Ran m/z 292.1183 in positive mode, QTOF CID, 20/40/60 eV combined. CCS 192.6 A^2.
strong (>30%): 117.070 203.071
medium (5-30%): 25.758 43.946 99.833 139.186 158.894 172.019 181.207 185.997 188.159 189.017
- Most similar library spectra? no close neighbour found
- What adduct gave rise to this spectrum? [M+H]+
- Which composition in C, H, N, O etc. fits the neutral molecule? C15H17NO5
- Label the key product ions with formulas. 203.071 C12H11O3+, 117.070 C9H9+
- rdbe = 8
- Which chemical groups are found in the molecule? carboxylic acid; amide; benzene ring
- Best-matching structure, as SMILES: CC(NC(=O)C1CC1c1ccc2c(c1)OCCO2)C(=O)O
- Can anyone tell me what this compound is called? (2R)-2-{[2-(2,3-dihydro-1,4-benzodioxin-6-yl)cyclopropyl]formamido}propanoic acid
